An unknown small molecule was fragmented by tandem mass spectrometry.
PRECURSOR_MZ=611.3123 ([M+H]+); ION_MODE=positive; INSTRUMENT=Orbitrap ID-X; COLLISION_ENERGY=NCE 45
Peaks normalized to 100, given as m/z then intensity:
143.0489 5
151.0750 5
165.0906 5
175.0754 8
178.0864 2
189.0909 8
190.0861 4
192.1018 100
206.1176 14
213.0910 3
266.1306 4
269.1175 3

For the [M+H]+ case the neutral comes to 611.3123 - 1.0073 = 610.3050 Da.
My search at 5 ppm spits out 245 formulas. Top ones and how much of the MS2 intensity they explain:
C30H42N8O4S +0.1 ppm, 100%
C31H48Cl2N4O4 -0.4 ppm, 100%
C37H42N2O6 +1.2 ppm, 100%
Tie-break: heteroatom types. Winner C37H42N2O6 (+1.2 ppm, RDBE 18); runner-up C30H42N8O4S needs more element kinds.
Consistent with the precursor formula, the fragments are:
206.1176 C12H16NO2+, loss of C25H27NO4
192.1018 C11H14NO2+, loss of C26H29NO4
189.0909 C12H13O2+, loss of C25H30N2O4
175.0754 C11H11O2+, loss of C26H32N2O4
165.0906 C10H13O2+, loss of C27H30N2O4
151.0750 C9H11O2+, loss of C28H32N2O4
143.0489 C10H7O+, loss of C27H36N2O5
Cleaved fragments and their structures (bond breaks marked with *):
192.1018 *C1c2cc(O)c(OC)cc2CCN1C
165.0906 *CCc1cc(OC)c(OC)cc1*
Here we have Daurisoline, C37H42N2O6, whose SMILES is COc1cc2c(cc1O)C(Cc1ccc(O)c(Oc3ccc(CC4c5cc(OC)c(OC)cc5CCN4C)cc3)c1)N(C)CC2.
Isomers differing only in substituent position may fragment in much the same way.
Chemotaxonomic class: Benzylisoquinolines
